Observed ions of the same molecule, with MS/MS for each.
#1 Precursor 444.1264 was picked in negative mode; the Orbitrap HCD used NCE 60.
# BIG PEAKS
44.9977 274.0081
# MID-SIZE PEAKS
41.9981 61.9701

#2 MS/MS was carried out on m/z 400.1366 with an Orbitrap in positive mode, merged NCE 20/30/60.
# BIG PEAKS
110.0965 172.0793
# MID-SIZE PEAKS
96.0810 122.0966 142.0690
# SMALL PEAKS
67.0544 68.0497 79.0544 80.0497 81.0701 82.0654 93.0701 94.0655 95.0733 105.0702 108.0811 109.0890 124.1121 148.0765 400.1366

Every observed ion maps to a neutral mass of 399.1282 from 444.1264 as [M+HCOO]-, 399.1293 from 400.1366 as [M+H]+.
Which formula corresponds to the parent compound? C17H25N3O4S2
Major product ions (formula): from the [M+H]+ precursor, 172.0793 C8H14NOS+, 142.0690 C7H12NS+, 122.0966 C8H12N+, 110.0965 C7H12N+, 96.0810 C6H10N+
2D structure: c1cc(S(=O)(=O)NCC)ccc1C(=O)N=S1(=O)CCCC2(CCCN2)C1
